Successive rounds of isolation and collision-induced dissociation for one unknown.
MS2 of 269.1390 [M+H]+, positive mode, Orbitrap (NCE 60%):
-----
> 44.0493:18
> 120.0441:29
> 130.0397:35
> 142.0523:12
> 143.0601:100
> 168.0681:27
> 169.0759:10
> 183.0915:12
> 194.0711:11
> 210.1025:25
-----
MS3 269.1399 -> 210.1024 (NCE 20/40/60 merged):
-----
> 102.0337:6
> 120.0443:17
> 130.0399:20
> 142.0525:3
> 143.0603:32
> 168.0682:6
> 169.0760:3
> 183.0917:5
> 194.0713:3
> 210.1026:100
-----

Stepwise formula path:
C15H17N4O+ -(C2H5NO)-> C13H12N3+
Assigned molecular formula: C15H16N4O
Q: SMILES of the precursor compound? CC(=O)NC(C)c1cnn(-c2ccc(C#N)cc2)c1C
